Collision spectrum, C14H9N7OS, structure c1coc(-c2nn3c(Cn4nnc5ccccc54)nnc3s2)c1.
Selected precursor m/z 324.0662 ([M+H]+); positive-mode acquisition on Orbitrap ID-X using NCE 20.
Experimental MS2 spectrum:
83.9902 (194), 107.0240 (20), 145.0636 (59), 188.0278 (23), 193.0180 (59), 203.0387 (158), 205.0179 (999), 206.0258 (506), 215.0387 (39), 296.0603 (47), 324.0663 (132)
